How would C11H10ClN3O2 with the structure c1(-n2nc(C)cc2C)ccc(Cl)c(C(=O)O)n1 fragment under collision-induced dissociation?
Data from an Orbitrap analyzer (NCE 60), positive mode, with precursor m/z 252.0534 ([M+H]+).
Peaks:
**0-5%** 42.0338; 129.0446; 130.0052 [C5H5ClNO+]; 131.0602; 144.0680; 164.0261
**5-30%** 143.0603; 156.0554 [C9H6N3+]
**30-100%** 170.0712 [C10H8N3+]; 171.0790 [C10H9N3+]
